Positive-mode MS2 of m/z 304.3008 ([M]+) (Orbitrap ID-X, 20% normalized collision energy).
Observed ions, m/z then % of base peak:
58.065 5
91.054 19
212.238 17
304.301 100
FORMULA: C21H38N+
GROUPS: quaternary ammonium; benzene ring; long alkyl chain
SMILES: C[N+](C)(CCCCCCCCCCCC)Cc1ccccc1
NAME: Benzododecinium
